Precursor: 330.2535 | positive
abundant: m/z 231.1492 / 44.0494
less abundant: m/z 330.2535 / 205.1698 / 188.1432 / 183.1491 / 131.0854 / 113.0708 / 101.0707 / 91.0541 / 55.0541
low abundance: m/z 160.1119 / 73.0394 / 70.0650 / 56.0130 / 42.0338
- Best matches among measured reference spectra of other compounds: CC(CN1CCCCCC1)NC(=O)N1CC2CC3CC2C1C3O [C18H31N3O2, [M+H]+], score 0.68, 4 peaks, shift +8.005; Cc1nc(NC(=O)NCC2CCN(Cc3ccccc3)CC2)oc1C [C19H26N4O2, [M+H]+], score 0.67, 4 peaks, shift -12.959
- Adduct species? [M+H]+
- Candidate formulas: C10H29F2N9O (-0.3 ppm), C20H31N3O (-1.5 ppm), C13H28FN9 (+3.2 ppm), C17H32FN3O2 (-5.0 ppm); 5 CHNOPSFCl formulas within 5 ppm
- Suggest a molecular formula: C20H31N3O
- Connectivity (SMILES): O=C(NCCCN1CCC(c2ccccc2)C1)NC1CCCCC1
- Which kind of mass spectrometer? Orbitrap ID-X, MSn scans merged into one pseudo-MS2
- Which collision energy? stepped or merged NCE 20/30/40/60
